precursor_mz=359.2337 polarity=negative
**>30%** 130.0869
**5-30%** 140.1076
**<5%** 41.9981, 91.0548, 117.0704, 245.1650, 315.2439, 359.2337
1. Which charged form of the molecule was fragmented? [M-H]-
2. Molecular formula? C21H32N2O3
3. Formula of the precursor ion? C21H31N2O3-
4. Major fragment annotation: 315.2439 C20H31N2O-; 140.1076 C8H14NO-; 130.0869 C6H12NO2-
5. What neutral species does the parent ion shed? CO2 (carbon dioxide) to 315.2439
6. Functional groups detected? carboxylic acid, amide, tertiary amine, benzene ring, piperidine
7. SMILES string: c1cccc(CC2CCN(C(C)C(=O)NC(C(=O)O)C(C)CC)CC2)c1
8. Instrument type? Orbitrap ID-X
9. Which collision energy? 45% (normalized)
